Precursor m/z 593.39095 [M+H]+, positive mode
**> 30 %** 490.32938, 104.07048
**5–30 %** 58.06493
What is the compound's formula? C31H52N4O7
Note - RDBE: 8
Key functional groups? ester, amide, tertiary amine, nitro, benzene ring, long alkyl chain
Compound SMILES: CCCCCCCCCCCCCC(=O)NC(COC(=O)CN(C)C)C(OC(=O)CN(C)C)c1ccc([N+](=O)[O-])cc1
Instrument: Orbitrap ID-X
Which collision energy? NCE 15%
